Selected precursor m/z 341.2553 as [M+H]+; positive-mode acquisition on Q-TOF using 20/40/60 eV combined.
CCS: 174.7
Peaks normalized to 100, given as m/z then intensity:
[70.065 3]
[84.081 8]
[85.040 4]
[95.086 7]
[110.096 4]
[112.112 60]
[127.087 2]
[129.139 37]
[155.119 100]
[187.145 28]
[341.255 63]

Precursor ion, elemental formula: C17H33N4O3+. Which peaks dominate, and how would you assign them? 187.145 C9H19N2O2+; 155.119 C8H15N2O+; 129.139 C7H17N2+; 112.112 C7H14N+; 110.096 C7H12N+; 95.086 C7H11+; 85.040 C3H5N2O+; 84.081 C5H10N+. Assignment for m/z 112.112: C7H14N+. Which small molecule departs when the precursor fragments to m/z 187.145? C8H14N2O. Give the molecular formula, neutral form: C17H32N4O3. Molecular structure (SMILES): COCCC(=O)N1CCC(NC(=O)NCC2CCCCCN2)CC1.
